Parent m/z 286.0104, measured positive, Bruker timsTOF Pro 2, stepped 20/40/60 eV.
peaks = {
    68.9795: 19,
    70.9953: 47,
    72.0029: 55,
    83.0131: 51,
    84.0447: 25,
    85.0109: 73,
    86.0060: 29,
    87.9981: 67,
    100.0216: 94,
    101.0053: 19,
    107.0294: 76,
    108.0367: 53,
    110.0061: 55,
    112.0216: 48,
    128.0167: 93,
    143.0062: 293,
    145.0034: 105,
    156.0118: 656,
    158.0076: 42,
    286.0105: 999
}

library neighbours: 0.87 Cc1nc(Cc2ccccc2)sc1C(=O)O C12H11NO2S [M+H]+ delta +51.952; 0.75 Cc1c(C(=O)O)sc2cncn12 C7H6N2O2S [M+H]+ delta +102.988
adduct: [M+H]+
neutral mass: 285.0027
formula: C12H9ClFNO2S
precursor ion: C12H10ClFNO2S+
rdbe: 8
smiles: n1c(Cc2ccc(F)cc2Cl)sc(C(=O)O)c1C
name: 2-[(2-chloro-4-fluorophenyl)methyl]-4-methyl-1,3-thiazole-5-carboxylic acid
